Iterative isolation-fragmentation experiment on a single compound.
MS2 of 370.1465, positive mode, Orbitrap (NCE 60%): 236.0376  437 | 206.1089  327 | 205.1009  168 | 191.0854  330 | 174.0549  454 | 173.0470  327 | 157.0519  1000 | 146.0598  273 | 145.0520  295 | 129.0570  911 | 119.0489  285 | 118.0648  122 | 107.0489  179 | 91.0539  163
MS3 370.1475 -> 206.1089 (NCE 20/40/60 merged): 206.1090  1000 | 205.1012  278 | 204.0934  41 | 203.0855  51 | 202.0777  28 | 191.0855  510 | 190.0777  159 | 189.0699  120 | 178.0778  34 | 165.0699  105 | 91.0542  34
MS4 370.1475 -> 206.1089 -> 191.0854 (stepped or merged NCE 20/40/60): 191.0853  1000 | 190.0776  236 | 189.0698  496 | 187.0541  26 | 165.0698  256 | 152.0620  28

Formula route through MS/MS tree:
C21H24NO3S+ -(C5H10NO3S)-> C16H14+ -(CH3)-> C15H11+
Q: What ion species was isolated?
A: [M+H]+
Q: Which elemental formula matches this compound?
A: C21H23NO3S
Q: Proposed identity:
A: Imrecoxib
Q: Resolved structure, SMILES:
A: CCCN1CC(c2ccc(S(C)(=O)=O)cc2)=C(c2ccc(C)cc2)C1=O
